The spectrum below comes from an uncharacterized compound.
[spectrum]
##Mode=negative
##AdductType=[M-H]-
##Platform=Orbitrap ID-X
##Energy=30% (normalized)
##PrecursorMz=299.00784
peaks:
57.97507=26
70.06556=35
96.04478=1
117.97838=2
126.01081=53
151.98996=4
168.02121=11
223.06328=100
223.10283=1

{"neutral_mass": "300.0158", "precursor_ion": "C12H12ClN2OS2-", "fragments": "168.02121 C8H7ClNO-; 151.98996 C7H3ClNO-; 126.01081 C6H5ClN-; 57.97507 CNS-", "formula": "C12H13ClN2OS2", "rdbe": "7", "groups": "amide, thioether, benzene ring, aryl chloride", "smiles": "O=C(CCSC1=NCCS1)Nc1ccc(Cl)cc1", "name": "N-(4-chlorophenyl)-3-(4,5-dihydro-1,3-thiazol-2-ylsulfanyl)propanamide"}
